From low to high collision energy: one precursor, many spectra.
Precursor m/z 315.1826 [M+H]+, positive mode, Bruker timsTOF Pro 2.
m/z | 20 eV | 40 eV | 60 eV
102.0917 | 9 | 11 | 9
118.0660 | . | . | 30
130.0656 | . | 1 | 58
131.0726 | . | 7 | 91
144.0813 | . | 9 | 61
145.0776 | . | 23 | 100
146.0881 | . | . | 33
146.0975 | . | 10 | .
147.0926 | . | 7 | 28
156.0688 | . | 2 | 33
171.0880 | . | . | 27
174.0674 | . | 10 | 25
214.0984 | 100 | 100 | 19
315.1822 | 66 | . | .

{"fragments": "214.0984 C12H12N3O+, 174.0674 C9H8N3O+, 156.0688 C10H8N2+, 102.0917 C5H12NO+", "formula": "C17H22N4O2", "smiles": "Cc1ccc(-n2nc(NC(=O)N3CCOCC3C)cc2C)cc1"}
